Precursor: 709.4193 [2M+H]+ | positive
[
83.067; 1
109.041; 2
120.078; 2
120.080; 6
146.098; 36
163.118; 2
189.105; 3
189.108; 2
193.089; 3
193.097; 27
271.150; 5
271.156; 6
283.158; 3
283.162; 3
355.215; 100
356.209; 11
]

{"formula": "C20H26N4O2", "fragments": "355.215 C20H27N4O2+; 271.156 C15H19N4O+; 193.097 C10H13N2O2+; 146.098 C10H12N+; 120.080 C8H10N+", "smiles": "Cc1c(C(=O)N2CCCC(c3ccncc3)C2)cnn1C1CCOCC1", "instrument": "Bruker timsTOF Pro 2", "collision_energy": "60 eV", "ccs": "271.4"}
